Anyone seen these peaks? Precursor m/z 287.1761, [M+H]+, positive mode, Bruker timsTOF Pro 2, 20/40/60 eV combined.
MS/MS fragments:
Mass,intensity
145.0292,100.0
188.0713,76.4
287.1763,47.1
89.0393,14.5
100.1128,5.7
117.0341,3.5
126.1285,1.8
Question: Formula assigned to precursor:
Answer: C17H23N2O2+
Question: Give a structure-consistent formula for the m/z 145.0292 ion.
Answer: C9H5O2+
Question: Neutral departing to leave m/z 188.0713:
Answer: C6H13N
Question: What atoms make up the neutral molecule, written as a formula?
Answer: C17H22N2O2
Question: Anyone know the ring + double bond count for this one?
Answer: 8
Question: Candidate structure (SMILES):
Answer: CC1CCCCN1CCNC(=O)c1coc2ccccc12
